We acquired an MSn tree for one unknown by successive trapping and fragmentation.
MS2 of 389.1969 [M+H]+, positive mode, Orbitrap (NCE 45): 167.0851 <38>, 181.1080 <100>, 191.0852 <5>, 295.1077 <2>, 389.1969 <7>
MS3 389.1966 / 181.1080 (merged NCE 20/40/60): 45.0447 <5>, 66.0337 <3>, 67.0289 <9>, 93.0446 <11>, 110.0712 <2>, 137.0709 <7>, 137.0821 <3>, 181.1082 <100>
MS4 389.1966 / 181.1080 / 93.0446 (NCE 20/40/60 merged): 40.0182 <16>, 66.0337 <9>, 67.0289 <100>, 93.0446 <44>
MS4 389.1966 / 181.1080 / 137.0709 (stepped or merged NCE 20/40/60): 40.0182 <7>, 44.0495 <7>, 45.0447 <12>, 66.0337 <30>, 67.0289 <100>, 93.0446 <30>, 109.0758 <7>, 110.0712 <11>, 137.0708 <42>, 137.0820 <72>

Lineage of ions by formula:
C23H25N4O2+, minus C15H12O gives C8H13N4O+, minus CH4N2 gives C7H9N2O+
- Write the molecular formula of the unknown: C23H24N4O2
- Structure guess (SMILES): O=C(CC(c1ccccc1)c1ccccc1)Nc1cc(N2CCOCC2)ncn1
